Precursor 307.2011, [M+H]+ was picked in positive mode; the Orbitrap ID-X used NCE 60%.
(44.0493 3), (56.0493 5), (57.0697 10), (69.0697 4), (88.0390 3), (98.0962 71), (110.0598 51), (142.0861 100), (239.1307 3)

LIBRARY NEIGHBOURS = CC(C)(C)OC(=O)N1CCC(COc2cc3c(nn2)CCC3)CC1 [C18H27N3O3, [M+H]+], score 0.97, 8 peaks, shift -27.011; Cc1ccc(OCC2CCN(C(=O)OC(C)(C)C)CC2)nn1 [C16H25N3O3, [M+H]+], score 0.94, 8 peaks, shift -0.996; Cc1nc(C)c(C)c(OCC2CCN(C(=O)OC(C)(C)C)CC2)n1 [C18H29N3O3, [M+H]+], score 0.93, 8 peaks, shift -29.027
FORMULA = C17H26N2O3
PRECURSOR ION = C17H27N2O3+
SMILES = Cc1cnccc1OCC1CCN(C(=O)OC(C)(C)C)CC1
